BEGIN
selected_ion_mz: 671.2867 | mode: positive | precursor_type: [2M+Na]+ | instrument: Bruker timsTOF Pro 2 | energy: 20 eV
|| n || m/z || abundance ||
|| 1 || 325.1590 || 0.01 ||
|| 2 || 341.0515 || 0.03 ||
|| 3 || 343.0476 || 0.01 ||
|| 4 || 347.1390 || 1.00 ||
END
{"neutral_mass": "324.1485", "formula": "C16H21FN2O4"}
